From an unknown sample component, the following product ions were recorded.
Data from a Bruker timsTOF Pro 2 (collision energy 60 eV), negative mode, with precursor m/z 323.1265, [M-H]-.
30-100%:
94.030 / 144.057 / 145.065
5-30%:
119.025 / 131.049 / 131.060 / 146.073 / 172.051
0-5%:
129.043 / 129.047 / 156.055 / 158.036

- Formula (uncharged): C16H16N6O2
- Output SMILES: CCOc1ncccc1C(=O)Nc1cccc(-n2cnnn2)c1C
